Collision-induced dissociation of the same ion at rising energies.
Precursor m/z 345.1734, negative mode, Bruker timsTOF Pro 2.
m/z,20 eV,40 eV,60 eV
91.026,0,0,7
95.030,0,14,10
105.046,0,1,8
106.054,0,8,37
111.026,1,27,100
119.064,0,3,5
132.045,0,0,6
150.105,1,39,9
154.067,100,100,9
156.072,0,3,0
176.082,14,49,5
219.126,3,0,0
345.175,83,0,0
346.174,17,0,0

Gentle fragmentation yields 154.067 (C8H9FNO-) as the main ion, while stronger fragmentation makes 111.026 (C6H4FO-) the main ion.
- The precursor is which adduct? [M-H]-
- MS2 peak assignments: 176.082 C9H10N3O-; 154.067 C8H9FNO-; 111.026 C6H4FO-; 106.054 C6H6N2-; 95.030 C6H4F-
- MolecularFormula: C18H23FN4O2
- Please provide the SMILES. COc1cccc(F)c1C(C)NC(=O)N1CCCCC1c1cn[nH]c1
